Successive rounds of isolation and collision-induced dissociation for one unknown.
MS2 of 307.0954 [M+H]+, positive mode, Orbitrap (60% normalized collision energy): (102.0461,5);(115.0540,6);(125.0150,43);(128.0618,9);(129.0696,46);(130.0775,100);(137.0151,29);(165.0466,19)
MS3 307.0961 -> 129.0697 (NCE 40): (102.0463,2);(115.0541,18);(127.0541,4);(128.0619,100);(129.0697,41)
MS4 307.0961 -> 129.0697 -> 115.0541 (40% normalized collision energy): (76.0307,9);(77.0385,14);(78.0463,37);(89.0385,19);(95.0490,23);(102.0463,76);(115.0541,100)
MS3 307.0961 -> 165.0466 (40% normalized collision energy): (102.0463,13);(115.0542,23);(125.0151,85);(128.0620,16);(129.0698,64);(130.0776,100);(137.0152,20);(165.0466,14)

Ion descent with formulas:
C14H16ClN4O2+ -(C4H7ClN4O2)-> C10H9+ -(CH2)-> C9H7+
C14H16ClN4O2+ -(C4H6N4O2)-> C10H10Cl+
Assigned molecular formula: C14H15ClN4O2. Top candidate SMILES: O=C(NCc1n[nH]c(=O)[nH]1)C1(c2cccc(Cl)c2)CCC1.
